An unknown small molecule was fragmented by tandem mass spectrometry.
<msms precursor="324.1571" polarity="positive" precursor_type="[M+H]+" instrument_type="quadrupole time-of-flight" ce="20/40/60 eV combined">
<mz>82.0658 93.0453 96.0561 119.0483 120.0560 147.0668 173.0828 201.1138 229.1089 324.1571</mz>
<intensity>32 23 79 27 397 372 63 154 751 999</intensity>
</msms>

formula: C16H17N7O
smiles: O=C(Nc1ncccn1)C1CCN(c2ccc3nccn3n2)CC1
